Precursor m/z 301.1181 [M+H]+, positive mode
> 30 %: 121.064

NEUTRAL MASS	300.1110
FORMULA	C16H16N2O4
SMILES	COc1cccc(CN(C)C(=O)c2ccc(C(=O)O)cn2)c1
INSTRUMENT	Orbitrap ID-X
COLLISION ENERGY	NCE 20
